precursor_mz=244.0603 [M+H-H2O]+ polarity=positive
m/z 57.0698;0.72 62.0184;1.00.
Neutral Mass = 261.0637
Candidate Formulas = C11H13F2NO2S (+0.3 ppm), C13H11NO5 (-0.5 ppm), C14H12FNOS (+4.7 ppm), C10H12FNO6 (-4.9 ppm); 13 CHNOPSFCl formulas within 5 ppm
Formula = C13H11NO5
Precursor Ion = C13H10NO4+
Class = Quinolines and derivatives / Quinoline carboxylic acids
Groups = carboxylic acid, benzene ring, pyridine
Smiles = c1(C(=O)O)cn(CC)c2cc3c(cc2c1=O)OCO3
Name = oxolinic acid
Instrument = Orbitrap ID-X
Collision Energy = NCE 45%
